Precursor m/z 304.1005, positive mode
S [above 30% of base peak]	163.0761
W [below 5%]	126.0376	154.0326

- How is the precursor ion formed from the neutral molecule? [M+H]+
- What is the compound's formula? C16H17NO3S
- Exercise: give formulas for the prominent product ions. 163.0761 C10H11O2+
- Annotated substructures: amide; benzene ring; thiophene
- Structure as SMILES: O=C(Cc1cccs1)NCc1cccc2c1OCCCO2
- Instrument: Bruker timsTOF Pro 2
- Which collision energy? 20 eV
- Collision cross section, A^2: 168.3
